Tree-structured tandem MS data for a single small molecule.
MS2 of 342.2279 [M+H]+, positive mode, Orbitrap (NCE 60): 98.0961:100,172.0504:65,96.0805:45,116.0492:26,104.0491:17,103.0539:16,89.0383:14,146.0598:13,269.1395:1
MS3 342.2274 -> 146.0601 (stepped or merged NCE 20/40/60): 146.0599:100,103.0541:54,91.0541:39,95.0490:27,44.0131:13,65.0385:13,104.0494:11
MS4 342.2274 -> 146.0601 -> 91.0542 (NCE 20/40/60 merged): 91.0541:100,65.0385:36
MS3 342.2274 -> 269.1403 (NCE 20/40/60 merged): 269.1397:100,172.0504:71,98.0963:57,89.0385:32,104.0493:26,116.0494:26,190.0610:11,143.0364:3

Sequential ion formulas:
C19H28N5O+ -(C4H11N)-> C15H17N4O+
Which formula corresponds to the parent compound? C19H27N5O
Structure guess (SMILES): CC(C)N(C)CC1CCN(C(=O)c2n[nH]nc2-c2ccccc2)CC1
